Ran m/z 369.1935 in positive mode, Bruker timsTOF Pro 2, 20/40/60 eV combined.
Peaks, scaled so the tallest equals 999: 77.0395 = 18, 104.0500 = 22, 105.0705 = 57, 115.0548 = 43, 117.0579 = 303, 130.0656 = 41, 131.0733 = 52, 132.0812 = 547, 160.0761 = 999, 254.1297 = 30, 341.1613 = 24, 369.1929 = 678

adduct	[M+H]+
formula	C20H24N4O3
smiles	C12CCN(C(=O)c3ccc(C4CC4)nc3C)C1(c1nnc(COC)o1)CC2
